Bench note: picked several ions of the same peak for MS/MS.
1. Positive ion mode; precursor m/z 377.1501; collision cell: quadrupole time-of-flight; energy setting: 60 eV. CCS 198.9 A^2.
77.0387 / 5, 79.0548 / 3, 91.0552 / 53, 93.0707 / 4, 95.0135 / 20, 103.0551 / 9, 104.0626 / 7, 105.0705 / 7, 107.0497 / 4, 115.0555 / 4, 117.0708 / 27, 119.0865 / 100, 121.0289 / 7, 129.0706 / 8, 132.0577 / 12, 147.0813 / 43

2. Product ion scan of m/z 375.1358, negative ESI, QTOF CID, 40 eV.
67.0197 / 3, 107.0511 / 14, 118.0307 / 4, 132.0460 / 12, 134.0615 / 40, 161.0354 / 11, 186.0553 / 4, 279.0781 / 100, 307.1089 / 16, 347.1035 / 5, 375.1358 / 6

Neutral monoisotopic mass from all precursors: 376.1428 from 377.1501 as [M+H]+; 376.1431 from 375.1358 as [M-H]-.
Formula: C22H20N2O4
Fragments: from the [M+H]+ precursor, 147.0813 C10H11O+; 119.0865 C9H11+; 117.0708 C9H9+; 95.0135 C5H3O2+; 91.0552 C7H7+
Smiles: Cc1cccc2c1OCCC2NC(=O)c1ccc(NC(=O)c2ccco2)cc1
Name: N-(4-{[(4S)-8-methyl-3,4-dihydro-2H-1-benzopyran-4-yl]carbamoyl}phenyl)furan-2-carboxamide
